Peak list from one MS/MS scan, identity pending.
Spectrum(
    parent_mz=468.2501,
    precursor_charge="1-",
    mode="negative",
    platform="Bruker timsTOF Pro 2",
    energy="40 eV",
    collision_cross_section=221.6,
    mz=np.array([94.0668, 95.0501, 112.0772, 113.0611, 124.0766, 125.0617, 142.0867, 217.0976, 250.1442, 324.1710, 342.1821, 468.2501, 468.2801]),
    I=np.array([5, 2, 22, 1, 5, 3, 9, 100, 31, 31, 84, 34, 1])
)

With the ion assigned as [M+CH3COO]-, the free molecule has mass 468.2501 - 59.0139 = 409.2362.
54 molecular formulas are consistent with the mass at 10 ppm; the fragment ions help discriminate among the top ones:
C14H29F2N9O3 +0.3 ppm, 100%
C24H31N3O3 -0.7 ppm, 100%
C20H27N9O +5.8 ppm, 100%
C22H28FN7 -6.8 ppm, 100%
Tied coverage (C24H31N3O3 / C20H27N9O). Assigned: C24H31N3O3 | -0.7 ppm | RDBE 11
Identify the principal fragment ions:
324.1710 C19H22N3O2-, loss of C7H12O3
217.0976 C12H13N2O2-, loss of C14H21NO3
142.0867 C7H12NO2-, loss of C19H22N2O3
124.0766 C7H10NO-, loss of C19H24N2O4
112.0772 C6H10NO-, loss of C20H24N2O4
Assigned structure CCCNC(=O)C1CCN(C(=O)NC(c2ccccc2)c2ccccc2OC)CC1; molecular formula C24H31N3O3.
